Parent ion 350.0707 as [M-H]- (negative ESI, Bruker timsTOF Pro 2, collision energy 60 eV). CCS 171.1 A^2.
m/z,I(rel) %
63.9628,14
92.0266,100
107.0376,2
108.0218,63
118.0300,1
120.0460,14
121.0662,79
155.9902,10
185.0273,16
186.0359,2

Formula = C16H17NO6S
Name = 2-[4-(4-ethoxybenzenesulfonamido)phenoxy]acetic acid
Smiles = S(=O)(=O)(Nc1ccc(OCC(=O)O)cc1)c1ccc(OCC)cc1
